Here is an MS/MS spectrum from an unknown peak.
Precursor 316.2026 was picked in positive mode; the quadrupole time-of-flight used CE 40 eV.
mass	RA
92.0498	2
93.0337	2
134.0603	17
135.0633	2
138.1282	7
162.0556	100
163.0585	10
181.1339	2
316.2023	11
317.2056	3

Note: [M+H]+ assumed; M = 316.2026 - 1.0073 = 315.1953 Da.
18 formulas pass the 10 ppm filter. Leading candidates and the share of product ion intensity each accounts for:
C11H25N9S -0.1 ppm, 82%
C13H28F3N3S -0.9 ppm, 68%
C9H27FN7O2P +1.7 ppm, 70%
C18H25N3O2 +2.1 ppm, 89%
C18H25N3O2 was retained as the molecular formula: +2.1 ppm, RDBE 8, best fragment agreement.
Main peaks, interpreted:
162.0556 C9H8NO2+, loss of C9H18N2
138.1282 C9H16N+, loss of C9H10N2O2
134.0603 C8H8NO+, loss of C10H18N2O
Give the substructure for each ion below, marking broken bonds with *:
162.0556 *C(=O)c1cccc(NC(C)=O)c1
138.1282 *CCC1(CC*)CCNCC1
134.0603 *c1cccc(NC(C)=O)c1
Thus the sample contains N-(3-{3,9-diazaspiro[5.5]undecane-3-carbonyl}phenyl)acetamide (C18H25N3O2), drawn as CC(=O)Nc1cccc(C(=O)N2CCC3(CCNCC3)CC2)c1.
